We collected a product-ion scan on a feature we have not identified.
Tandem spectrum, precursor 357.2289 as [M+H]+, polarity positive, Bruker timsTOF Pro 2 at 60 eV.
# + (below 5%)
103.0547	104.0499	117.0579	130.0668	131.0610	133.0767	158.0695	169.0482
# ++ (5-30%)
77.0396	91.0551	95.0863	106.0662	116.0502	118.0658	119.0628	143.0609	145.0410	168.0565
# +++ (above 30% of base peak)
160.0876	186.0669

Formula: C20H28N4O2
Smiles: CC(C)n1nc(-c2ccccc2)cc1NC(=O)NC1CCC(CO)CC1
